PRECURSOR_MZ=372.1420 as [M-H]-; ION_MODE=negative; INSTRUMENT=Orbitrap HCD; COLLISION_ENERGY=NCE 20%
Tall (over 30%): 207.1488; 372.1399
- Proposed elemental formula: C16H27N3O3S2
- How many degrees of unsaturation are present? 5
- Annotation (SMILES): CCCCC1CCC(C(=O)Nc2nnc(S(=O)(=O)CCC)s2)CC1
